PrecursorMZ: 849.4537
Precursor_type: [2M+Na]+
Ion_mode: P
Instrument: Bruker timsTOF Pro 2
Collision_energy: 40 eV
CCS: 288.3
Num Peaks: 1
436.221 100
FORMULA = C23H31N3O4
FRAGMENTS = 436.221 C23H31N3NaO4+
RDBE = 10
